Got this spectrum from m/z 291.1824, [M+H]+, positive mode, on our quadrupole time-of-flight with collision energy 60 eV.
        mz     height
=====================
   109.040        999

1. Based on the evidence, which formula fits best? C15H22N4O2
2. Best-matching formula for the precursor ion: C15H23N4O2+
3. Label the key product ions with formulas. 109.040 C5H5N2O+
4. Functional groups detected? amide; pyrazole
5. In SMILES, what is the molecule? CCC(CC)n1nc(C(=O)N(C)Cc2ccon2)cc1C
